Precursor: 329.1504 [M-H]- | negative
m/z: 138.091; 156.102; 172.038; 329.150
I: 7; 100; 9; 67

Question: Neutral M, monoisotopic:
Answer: 330.1580
Question: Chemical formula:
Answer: C18H22N2O4
Question: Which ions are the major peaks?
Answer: 172.038 C10H6NO2-, 156.102 C8H14NO2-, 138.091 C8H12NO-
Question: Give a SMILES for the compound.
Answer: O=C(O)CCC1CCCCN1C(=O)CN1Cc2ccccc2C1=O
Question: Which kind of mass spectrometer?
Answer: Bruker timsTOF Pro 2
Question: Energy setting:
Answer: 20 eV
Question: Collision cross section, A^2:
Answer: 193.2
